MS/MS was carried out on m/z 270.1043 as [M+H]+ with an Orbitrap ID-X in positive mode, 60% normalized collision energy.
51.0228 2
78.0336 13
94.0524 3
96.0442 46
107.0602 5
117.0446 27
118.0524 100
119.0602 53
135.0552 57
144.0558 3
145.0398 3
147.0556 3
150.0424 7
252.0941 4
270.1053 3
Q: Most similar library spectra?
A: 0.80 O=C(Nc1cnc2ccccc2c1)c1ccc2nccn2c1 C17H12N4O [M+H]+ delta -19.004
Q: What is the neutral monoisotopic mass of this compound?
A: 269.0964
Q: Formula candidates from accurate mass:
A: C12H13F2N3O2 (-2.1 ppm), C15H12FN3O (+2.2 ppm), C8H20N3O3PS (+2.7 ppm), C7H19N5O2S2 (-3.7 ppm), C13H17FNO2P (-4.0 ppm); 10 CHNOPSFCl formulas within 5 ppm
Q: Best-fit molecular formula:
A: C15H12FN3O
Q: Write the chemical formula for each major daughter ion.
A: 252.0941 C15H11FN3+, 145.0398 C8H5N2O+, 119.0602 C7H7N2+, 118.0524 C7H6N2+, 117.0446 C7H5N2+
Q: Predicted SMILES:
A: Cc1cc(F)ccc1NC(=O)c1ccc2nccn2c1
Q: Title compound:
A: N-(4-fluoro-2-methylphenyl)imidazo[1,2-a]pyridine-6-carboxamide
